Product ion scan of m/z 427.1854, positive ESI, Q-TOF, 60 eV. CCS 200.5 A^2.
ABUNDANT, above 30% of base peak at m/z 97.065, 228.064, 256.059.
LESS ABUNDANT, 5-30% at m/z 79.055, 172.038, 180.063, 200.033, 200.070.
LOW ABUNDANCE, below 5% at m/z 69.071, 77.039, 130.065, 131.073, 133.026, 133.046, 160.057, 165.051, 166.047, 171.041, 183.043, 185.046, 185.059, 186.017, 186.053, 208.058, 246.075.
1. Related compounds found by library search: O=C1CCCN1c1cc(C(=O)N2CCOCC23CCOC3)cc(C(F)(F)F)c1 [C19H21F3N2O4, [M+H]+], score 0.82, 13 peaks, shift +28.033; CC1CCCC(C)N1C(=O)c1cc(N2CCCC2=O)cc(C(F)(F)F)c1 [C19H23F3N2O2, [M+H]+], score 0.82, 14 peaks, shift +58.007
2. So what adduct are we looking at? [M+H]+
3. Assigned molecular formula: C21H25F3N2O4
4. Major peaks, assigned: 256.059 C12H9F3NO2+; 228.064 C11H9F3NO+; 200.070 C12H10NO2+; 200.033 C9H5F3NO+; 172.038 C8H5F3N+; 97.065 C6H9O+
5. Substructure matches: amide, lactam, benzene ring, morpholine, trifluoromethyl
6. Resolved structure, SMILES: CC1CN(C(=O)c2cc(N3CCCC3=O)cc(C(F)(F)F)c2)CC2(CCCOC2)O1
